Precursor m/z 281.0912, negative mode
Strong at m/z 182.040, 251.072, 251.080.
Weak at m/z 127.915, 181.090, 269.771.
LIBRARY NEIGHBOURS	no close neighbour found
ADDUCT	[M-H]-
FORMULA	C14H13F3N2O
PRECURSOR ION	C14H12F3N2O-
NEUTRAL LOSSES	CH2O (formaldehyde) to 251.080
GROUPS	alcohol, benzene ring, pyridine, trifluoromethyl
SMILES	OCC(Nc1ccc(C(F)(F)F)cn1)c1ccccc1
INSTRUMENT	Bruker timsTOF Pro 2
COLLISION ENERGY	40 eV
CCS	173.0
